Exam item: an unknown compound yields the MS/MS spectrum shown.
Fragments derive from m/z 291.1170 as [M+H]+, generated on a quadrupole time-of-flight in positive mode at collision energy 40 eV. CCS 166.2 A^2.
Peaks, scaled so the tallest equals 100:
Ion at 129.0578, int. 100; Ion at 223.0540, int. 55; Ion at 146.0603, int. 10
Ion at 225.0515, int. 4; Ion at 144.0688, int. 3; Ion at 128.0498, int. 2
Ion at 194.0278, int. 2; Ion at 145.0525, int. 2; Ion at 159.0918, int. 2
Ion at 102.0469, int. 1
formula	C15H18N2O2S
name	N-(1-cyclopropylethyl)-N-methylisoquinoline-8-sulfonamide
smiles	CC(C1CC1)N(C)S(=O)(=O)c1cccc2ccncc12
